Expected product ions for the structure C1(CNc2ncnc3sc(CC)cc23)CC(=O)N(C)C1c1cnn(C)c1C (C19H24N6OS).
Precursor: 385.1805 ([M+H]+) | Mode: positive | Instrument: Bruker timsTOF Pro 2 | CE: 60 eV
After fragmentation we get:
192.0598 100 C9H10N3S+
177.0366 35
175.0875 8 C10H11N2O+
165.0490 7 C8H9N2S+
163.0333 60 C8H7N2S+
150.0258 17 C7H6N2S+
148.0098 14 C7H4N2S+
147.0927 18 C9H11N2+
135.0925 38 C8H11N2+
132.0701 8
110.0609 19 C6H8NO+
109.0771 12 C6H9N2+
Ion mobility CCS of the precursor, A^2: 193.5
